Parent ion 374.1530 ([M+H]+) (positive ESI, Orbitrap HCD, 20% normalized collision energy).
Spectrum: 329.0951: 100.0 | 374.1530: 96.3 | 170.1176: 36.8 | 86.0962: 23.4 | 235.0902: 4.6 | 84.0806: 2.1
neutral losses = C2H7N (dimethylamine or ethylamine) to 329.0951
formula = C19H23N3O3S
smiles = CCOc1cccc2sc(N(CCCN(C)C)C(=O)c3ccco3)nc12
